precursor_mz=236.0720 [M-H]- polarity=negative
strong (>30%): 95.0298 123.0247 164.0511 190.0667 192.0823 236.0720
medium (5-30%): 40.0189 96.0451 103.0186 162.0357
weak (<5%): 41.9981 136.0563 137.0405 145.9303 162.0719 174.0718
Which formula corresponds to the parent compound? C12H12FNO3
Which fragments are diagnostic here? 41.9981 = cyanate
functional_groups: carboxylic acid; amide; benzene ring; pyrrolidine; aryl fluoride
Structure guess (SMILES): O=C(O)C1CCCN1C(=O)c1ccc(F)cc1
Instrument: Orbitrap ID-X
Which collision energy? stepped or merged NCE 20/30/60
